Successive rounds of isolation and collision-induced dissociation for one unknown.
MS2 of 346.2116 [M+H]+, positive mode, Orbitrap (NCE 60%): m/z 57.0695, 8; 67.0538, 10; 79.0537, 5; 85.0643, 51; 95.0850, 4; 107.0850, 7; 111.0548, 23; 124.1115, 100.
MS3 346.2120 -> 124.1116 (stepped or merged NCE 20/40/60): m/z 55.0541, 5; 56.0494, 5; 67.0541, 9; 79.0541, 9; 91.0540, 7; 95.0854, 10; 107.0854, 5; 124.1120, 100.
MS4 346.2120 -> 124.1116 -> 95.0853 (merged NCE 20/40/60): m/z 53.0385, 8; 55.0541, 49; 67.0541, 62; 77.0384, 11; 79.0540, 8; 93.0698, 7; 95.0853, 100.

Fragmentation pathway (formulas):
C19H28N3O3+ -(C11H14N2O3)-> C8H14N+ -(CH3N)-> C7H11+
Formula	C19H27N3O3
Smiles	C(Oc1ncc(C)cn1)C12CCCC1CN(C(=O)C1CCCCO1)C2
